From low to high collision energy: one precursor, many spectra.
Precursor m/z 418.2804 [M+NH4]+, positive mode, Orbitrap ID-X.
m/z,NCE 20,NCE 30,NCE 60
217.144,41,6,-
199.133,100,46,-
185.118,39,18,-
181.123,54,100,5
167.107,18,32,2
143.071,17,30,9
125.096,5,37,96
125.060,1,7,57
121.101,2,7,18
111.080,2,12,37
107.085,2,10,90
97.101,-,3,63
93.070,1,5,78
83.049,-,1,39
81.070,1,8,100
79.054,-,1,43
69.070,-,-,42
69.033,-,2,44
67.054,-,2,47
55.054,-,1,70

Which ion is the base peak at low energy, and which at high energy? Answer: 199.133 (C11H19O3+) and 81.070 (C6H9+), respectively.
Identify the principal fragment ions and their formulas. 217.144 C11H21O4+, 199.133 C11H19O3+, 185.118 C10H17O3+, 181.123 C11H17O2+, 167.107 C10H15O2+, 143.071 C7H11O3+, 125.096 C8H13O+, 125.060 C7H9O2+
MolecularFormula: C21H36O7
To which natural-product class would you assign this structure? Polyketides / Polyethers / Macrotetrolides
Tentative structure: CCC(O)CC1CCC(C(C)C(=O)OC(C)CC2CCC(C(C)C(=O)O)O2)O1
Compound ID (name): Bonactin
Where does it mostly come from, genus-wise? Streptomyces
